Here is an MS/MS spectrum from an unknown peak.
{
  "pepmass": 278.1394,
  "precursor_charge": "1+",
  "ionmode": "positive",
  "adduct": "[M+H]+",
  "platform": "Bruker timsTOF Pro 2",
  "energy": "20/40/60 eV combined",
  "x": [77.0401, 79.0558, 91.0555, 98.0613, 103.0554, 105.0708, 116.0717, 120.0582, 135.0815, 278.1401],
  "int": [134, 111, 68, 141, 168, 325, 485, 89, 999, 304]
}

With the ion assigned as [M+H]+, the free molecule has mass 278.1394 - 1.0073 = 277.1321.
Accurate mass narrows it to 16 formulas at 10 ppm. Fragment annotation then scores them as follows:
C15H19NO4 +2.6 ppm, 100%
C9H20N5O3P +6.3 ppm, 93%
C8H16FN7O3 +8.1 ppm, 93%
On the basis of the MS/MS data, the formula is C15H19NO4 (+2.6 ppm; 7 rings and double bonds).
Product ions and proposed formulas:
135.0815 C9H11O+, loss of C6H9NO3
116.0717 C5H10NO2+, loss of C10H10O2
105.0708 C8H9+, loss of C7H11NO4
103.0554 C8H7+, loss of C7H13NO4
98.0613 C5H8NO+, loss of C10H12O3
Candidate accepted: COc1cccc(C(C)C(=O)N2CCC(C(=O)O)C2)c1, C15H19NO4.
Mirror-image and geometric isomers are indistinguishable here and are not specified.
